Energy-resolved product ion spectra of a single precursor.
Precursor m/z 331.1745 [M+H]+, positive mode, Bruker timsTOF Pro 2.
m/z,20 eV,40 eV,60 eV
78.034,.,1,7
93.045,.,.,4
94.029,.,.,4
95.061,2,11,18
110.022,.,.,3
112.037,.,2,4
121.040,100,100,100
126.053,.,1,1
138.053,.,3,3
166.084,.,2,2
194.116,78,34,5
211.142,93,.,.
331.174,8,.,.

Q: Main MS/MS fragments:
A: 211.142 C9H18F3N2+; 194.116 C9H15F3N+; 121.040 C6H5N2O+; 95.061 C5H7N2+
Q: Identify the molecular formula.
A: C15H21F3N4O
Q: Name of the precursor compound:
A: 1-(pyridin-3-yl)-3-{2-[1-(2,2,2-trifluoroethyl)piperidin-4-yl]ethyl}urea
Q: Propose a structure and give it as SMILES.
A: O=C(NCCC1CCN(CC(F)(F)F)CC1)Nc1cccnc1
